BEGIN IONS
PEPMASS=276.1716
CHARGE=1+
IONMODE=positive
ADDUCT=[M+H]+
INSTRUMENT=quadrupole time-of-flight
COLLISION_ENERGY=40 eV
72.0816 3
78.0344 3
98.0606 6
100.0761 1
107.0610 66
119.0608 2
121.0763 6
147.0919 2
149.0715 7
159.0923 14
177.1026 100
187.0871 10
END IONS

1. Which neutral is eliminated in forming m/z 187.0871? C4H11NO
2. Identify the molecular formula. C15H21N3O2
3. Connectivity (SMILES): O=C(N1CCCC1)C1(O)CCCN(c2ccccn2)C1
